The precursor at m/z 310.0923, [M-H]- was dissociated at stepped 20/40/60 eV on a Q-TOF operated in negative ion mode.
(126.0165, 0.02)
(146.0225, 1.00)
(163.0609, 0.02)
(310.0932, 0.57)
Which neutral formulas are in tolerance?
C13H12F3N5O (+0.6 ppm), C12H17ClF3N3O (-5.3 ppm), C9H18ClF4N3O2 (-9.0 ppm), C9H17N3O9 (+10.0 ppm); 43 CHNOPSFCl formulas within 10 ppm
Neutral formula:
C13H12F3N5O
Any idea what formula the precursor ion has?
C13H11F3N5O-
Identify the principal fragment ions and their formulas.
146.0225 C6H3F3N-
Total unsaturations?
9
Give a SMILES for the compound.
O=C(Nc1nnc2n1CCCC2)c1ccncc1C(F)(F)F
